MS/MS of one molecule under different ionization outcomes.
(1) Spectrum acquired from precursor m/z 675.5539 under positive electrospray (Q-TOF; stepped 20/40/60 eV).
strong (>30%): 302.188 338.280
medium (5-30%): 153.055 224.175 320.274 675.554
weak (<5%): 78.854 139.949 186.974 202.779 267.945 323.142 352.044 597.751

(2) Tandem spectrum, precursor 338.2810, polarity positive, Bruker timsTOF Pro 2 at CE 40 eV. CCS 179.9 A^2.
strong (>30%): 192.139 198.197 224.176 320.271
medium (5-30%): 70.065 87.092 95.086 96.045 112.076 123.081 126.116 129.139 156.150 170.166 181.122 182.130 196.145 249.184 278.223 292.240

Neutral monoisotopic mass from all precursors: 337.2733 from 675.5539 as [2M+H]+; 337.2737 from 338.2810 as [M+H]+.
{"formula": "C19H35N3O2", "fragments": "from the [M+H]+ precursor, 320.271 C19H34N3O+, 224.176 C12H22N3O+, 198.197 C11H24N3+, 192.139 C12H18NO+, 129.139 C7H17N2+", "smiles": "CC(C)N1CCN(C2CCN(C(=O)CC3(O)CCCCC3)C2)CC1"}
